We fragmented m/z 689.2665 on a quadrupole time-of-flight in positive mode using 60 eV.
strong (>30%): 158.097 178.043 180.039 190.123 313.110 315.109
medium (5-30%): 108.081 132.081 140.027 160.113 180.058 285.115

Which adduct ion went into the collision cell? [2M+H]+. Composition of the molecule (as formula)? C19H21ClN2O2. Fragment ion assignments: 313.110 C18H18ClN2O+; 285.115 C17H18ClN2+; 190.123 C12H16NO+; 180.058 C10H11ClN+; 178.043 C10H9ClN+; 160.113 C11H14N+; 158.097 C11H12N+; 108.081 C7H10N+. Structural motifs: lactam, methoxy, aniline nitrogen, benzene ring, aryl chloride. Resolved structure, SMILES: Clc1ccccc1N1CCCC(Nc2cccc(COC)c2)C1=O. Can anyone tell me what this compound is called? 1-(2-chlorophenyl)-3-{[3-(methoxymethyl)phenyl]amino}piperidin-2-one.
